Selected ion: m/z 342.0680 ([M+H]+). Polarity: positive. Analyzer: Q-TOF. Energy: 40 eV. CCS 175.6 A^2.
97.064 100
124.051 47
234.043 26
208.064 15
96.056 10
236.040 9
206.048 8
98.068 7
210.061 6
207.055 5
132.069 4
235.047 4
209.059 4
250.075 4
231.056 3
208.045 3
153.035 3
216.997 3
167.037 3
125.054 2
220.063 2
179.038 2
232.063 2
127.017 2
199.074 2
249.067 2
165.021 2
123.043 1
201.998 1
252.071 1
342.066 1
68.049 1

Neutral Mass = 341.0601
Formula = C14H16ClN3O3S
Fragments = 250.075 C12H13ClN3O+, 234.043 C11H9ClN3O+, 208.064 C10H11ClN3+, 206.048 C10H9ClN3+, 124.051 C5H6N3O+, 96.056 C4H6N3+
Smiles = O=C(CS(=O)(=O)CC)Nc1cc(C)nn1-c1cccc(Cl)c1
